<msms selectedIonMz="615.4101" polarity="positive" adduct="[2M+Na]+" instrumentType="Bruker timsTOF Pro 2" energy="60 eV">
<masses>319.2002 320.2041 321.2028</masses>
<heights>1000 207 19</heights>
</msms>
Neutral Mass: 296.2100
Formula: C16H28N2O3
Fragments: 319.2002 C16H28N2NaO3+
